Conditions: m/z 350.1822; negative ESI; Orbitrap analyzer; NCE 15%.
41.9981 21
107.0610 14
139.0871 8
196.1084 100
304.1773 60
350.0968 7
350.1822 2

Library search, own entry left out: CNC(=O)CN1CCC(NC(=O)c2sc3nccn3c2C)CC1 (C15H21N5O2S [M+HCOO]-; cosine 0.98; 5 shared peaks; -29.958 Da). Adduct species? [M+HCOO]-. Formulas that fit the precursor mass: C10H23F4N5O (+0.4 ppm), C15H23N5O2 (-3.9 ppm), C15H28FNO2S (+5.0 ppm); 7 CHNOPSFCl formulas within 5 ppm. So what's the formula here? C15H23N5O2. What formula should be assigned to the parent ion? C16H24N5O4-. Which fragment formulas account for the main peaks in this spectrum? 304.1773 C15H22N5O2-; 196.1084 C9H14N3O2-; 139.0871 C7H11N2O-; 107.0610 C6H7N2-; 41.9981 CNO-. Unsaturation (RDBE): 7. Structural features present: amide, tertiary amine, urea, pyridine, piperidine. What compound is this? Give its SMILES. c1(NC(=O)NC2CCN(CC(=O)NC)CC2)ccnc(C)c1.
